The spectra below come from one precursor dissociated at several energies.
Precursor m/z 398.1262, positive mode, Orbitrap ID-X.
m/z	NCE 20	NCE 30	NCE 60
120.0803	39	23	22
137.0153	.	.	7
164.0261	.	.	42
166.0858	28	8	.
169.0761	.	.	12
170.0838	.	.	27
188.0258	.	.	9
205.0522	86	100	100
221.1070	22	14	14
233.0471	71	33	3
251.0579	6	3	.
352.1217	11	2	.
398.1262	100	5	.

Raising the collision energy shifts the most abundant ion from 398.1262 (C21H21ClN3O3+) to 205.0522 (C11H10ClN2+).
- Ion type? [M+H]+
- Fragment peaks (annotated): 352.1217 C20H19ClN3O+; 233.0471 C12H10ClN2O+; 205.0522 C11H10ClN2+; 170.0838 C11H10N2+; 169.0761 C11H9N2+; 166.0858 C9H12NO2+; 120.0803 C8H10N+
- Chemical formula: C21H20ClN3O3
- Structure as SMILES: Cc1[nH]nc(-c2ccc(Cl)cc2)c1CC(=O)NC(Cc1ccccc1)C(=O)O
